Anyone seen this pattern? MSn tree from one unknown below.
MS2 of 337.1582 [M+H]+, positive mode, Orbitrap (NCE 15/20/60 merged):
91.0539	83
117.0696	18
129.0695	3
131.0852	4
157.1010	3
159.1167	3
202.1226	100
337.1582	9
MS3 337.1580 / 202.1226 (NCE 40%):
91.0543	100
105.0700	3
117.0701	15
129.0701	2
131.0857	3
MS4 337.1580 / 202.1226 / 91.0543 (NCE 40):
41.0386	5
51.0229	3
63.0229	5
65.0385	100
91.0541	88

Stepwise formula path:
C17H25N2O3S+, minus C4H9NO2S gives C13H16NO+, minus C6H9NO gives C7H7+
{"formula": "C17H24N2O3S", "smiles": "O=C(NC1CCS(=O)(=O)C1)N1CCC(Cc2ccccc2)CC1"}
